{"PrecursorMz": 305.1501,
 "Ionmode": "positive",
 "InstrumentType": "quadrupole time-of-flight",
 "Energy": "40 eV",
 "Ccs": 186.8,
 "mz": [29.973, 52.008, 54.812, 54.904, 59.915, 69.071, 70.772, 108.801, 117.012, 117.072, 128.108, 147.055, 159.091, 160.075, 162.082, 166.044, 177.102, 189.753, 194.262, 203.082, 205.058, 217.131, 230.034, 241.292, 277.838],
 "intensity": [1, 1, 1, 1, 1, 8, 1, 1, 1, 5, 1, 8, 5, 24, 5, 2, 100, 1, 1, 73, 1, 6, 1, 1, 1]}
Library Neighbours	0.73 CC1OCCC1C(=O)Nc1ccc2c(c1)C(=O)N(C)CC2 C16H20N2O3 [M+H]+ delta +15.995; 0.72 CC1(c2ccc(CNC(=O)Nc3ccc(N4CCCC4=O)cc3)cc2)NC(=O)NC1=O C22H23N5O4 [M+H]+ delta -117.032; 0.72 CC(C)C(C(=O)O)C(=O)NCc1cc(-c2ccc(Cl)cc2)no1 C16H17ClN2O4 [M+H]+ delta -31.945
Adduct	[M+H]+
Formula	C16H20N2O4
Groups	carboxylic acid; amide; lactam; benzene ring
Name	2,2-dimethyl-3-{[3-(2-oxopyrrolidin-1-yl)phenyl]carbamoyl}propanoic acid
Smiles	CC(C)(CC(=O)Nc1cccc(N2CCCC2=O)c1)C(=O)O
